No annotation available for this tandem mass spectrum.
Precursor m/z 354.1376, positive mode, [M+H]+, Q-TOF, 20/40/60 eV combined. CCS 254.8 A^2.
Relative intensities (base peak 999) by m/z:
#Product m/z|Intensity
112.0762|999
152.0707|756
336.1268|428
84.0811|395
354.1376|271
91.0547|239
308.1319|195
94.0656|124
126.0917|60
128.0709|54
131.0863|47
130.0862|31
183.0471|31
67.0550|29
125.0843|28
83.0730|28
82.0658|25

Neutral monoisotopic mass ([M+H]+): 354.1376 - 1.0073 = 353.1303 Da
Formula: C17H23NO5S, +1.8 ppm, RDBE 7 (one of 67 candidates at 10 ppm).
Candidate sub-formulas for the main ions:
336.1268 C17H22NO4S+, loss of water (H2O)
308.1319 C16H22NO3S+, loss of formic acid (or H2O + CO) (CH2O2)
152.0707 C8H10NO2+, loss of C9H14O3S
128.0709 C6H10NO2+, loss of C11H14O3S
126.0917 C7H12NO+, loss of C10H12O4S
112.0762 C6H10NO+, loss of C11H14O4S
94.0656 C6H8N+, loss of C11H16O5S
91.0547 C7H7+, loss of C10H17NO5S; benzyl/tropylium
84.0811 C5H10N+, loss of C12H14O5S; tetrahydropyridinium (piperidine type)
Substructures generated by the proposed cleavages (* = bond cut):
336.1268 *C(=O)C1CCCN(C(=O)CS(=O)(=O)CCCc2ccccc2)C1
308.1319 *C1CCCN(C(=O)CS(=O)(=O)CCCc2ccccc2)C1
152.0707 *CC(=O)N1CCCC(C(*)=O)C1
128.0709 *N1CCCC(C(=O)O)C1
The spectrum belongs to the C17H23NO5S compound O=C(O)C1CCCN(C(=O)CS(=O)(=O)CCCc2ccccc2)C1.
